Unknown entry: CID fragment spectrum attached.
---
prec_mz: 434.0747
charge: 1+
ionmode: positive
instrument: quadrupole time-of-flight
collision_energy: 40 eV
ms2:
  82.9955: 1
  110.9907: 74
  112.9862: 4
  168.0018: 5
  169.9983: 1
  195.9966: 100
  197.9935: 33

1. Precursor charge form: [M+H]+
2. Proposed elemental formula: C20H17ClFN3O3S
3. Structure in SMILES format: N1(C(=O)c2cccs2)CCN(C(=O)c2c(-c3c(F)cccc3Cl)noc2C)CC1
